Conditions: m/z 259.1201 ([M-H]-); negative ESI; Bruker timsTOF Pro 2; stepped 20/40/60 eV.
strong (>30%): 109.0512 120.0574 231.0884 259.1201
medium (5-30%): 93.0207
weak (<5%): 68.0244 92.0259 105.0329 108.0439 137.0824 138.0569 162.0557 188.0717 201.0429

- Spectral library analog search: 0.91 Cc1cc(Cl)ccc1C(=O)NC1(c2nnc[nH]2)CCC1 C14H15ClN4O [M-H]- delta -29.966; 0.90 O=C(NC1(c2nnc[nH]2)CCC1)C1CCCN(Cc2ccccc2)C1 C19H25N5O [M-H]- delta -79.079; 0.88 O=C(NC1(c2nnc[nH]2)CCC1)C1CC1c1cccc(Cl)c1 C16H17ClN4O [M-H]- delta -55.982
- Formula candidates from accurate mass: C13H16N4O2 (+0.2 ppm), C13H24OS2 (+2.0 ppm), C8H17ClN8 (+3.5 ppm), C12H21ClN2O2 (-6.8 ppm); 12 CHNOPSFCl formulas within 10 ppm
- Elemental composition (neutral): C13H16N4O2
- Identify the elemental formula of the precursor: C13H15N4O2-
- Main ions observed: 231.0884 C11H11N4O2-; 138.0569 C7H8NO2-; 120.0574 C6H6N3-; 109.0512 C4H5N4-; 93.0207 C3HN4-; 68.0244 C2H2N3-
- Substructures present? amide; furan
- Structure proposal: CCc1occc1C(=O)NC1(c2nnc[nH]2)CCC1
- What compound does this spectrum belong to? 2-ethyl-N-[1-(4H-1,2,4-triazol-3-yl)cyclobutyl]furan-3-carboxamide
